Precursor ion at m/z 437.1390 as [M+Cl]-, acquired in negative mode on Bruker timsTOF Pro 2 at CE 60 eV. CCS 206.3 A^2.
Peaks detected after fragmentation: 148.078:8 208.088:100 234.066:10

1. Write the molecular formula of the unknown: C23H22N4O3
2. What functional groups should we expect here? amide, imide, benzene ring, imidazole
3. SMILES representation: c1cccc2[nH]c(-c3ccccc3NC(=O)CN3C(=O)C4CCCCC4C3=O)nc12
4. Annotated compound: N-[2-(1H-1,3-benzodiazol-2-yl)phenyl]-2-(1,3-dioxo-octahydro-1H-isoindol-2-yl)acetamide
